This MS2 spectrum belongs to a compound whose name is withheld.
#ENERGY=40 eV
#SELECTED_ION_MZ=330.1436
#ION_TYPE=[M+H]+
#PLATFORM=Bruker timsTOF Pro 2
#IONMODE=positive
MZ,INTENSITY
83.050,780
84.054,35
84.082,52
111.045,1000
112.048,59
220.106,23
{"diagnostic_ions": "84.082 = tetrahydropyridinium (piperidine type)", "formula": "C15H18F3N3O2", "rdbe": "7", "groups": "alcohol; tertiary amine; piperidine; furan; pyrazole; trifluoromethyl", "smiles": "OCc1ccc(CN2CCC(n3ccc(C(F)(F)F)n3)CC2)o1", "name": "[5-({4-[3-(trifluoromethyl)-1H-pyrazol-1-yl]piperidin-1-yl}methyl)furan-2-yl]methanol"}
